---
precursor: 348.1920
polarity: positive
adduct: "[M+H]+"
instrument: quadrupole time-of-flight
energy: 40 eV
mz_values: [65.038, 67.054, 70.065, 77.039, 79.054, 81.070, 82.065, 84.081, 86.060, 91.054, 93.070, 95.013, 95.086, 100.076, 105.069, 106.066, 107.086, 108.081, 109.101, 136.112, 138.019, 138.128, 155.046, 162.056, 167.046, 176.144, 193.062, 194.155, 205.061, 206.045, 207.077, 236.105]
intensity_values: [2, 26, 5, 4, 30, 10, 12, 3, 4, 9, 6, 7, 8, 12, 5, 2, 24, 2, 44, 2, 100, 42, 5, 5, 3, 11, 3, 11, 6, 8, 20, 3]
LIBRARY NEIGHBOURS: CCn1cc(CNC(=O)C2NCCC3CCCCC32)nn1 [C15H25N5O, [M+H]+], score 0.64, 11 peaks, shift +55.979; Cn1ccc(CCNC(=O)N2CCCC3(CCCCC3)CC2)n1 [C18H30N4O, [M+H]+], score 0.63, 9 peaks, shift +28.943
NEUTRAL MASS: 347.1845
CANDIDATE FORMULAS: C18H25N3O4 (+0.6 ppm), C14H29F3NO3P (+2.9 ppm), C17H30ClNO4 (-4.6 ppm), C11H22FN9O3 (+5.1 ppm), C18H25F4NO (-7.2 ppm); 35 CHNOPSFCl formulas within 10 ppm
FORMULA: C18H25N3O4
GROUPS: amide; alcohol; tertiary amine; furan
SMILES: N(CC1(O)CN(CC2CCC3CC3C2)C1)C(=O)c1ccc(C(N)=O)o1
NAME: N2-{[1-({bicyclo[4.1.0]heptan-3-yl}methyl)-3-hydroxyazetidin-3-yl]methyl}furan-2,5-dicarboxamide
